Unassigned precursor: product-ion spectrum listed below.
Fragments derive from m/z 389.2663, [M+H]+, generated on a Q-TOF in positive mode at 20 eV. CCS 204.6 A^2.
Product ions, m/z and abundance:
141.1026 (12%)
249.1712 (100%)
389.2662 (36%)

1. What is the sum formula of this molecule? C20H32N6O2
2. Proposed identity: N-(azepan-3-yl)-4-[4-(morpholin-4-yl)pyrimidin-2-yl]piperidine-1-carboxamide
3. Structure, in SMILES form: O=C(NC1CCCCNC1)N1CCC(c2nccc(N3CCOCC3)n2)CC1
